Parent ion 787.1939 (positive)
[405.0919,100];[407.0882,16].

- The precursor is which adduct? [2M+Na]+
- What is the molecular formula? C17H22N2O4S2
- What's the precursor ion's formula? C34H44N4NaO8S4+
- Which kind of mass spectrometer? Bruker timsTOF Pro 2
- Energy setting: 60 eV
- CCS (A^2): 265.7
